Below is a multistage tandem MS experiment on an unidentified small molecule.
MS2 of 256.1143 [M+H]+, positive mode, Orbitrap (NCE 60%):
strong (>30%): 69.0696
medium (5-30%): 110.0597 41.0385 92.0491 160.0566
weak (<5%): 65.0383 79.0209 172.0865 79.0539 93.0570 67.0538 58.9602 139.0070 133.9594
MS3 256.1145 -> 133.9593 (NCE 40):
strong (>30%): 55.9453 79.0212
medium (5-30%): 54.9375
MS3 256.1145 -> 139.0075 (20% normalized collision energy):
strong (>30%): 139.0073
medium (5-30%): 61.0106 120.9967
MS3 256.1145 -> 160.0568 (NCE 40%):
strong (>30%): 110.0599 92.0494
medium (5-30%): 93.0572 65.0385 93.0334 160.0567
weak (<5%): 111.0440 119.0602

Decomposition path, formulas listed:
C13H16F2NO2+ -(C6H8O)-> C7H8F2NO+
{"formula": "C13H15F2NO2", "smiles": "FC(F)Oc1ccc(NC(=O)C2CCCC2)cc1"}
